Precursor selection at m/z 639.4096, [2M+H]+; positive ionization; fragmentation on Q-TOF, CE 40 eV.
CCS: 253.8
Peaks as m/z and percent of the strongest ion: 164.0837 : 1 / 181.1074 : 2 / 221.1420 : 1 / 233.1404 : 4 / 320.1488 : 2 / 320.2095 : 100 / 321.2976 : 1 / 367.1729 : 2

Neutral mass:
319.2008
From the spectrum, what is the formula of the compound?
C16H25N5O2
Key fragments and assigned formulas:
320.2095 C16H26N5O2+, 233.1404 C12H17N4O+
SMILES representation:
Cc1nnc2n1CC(C(=O)NCC1(N3CCOCC3)CC1)CC2
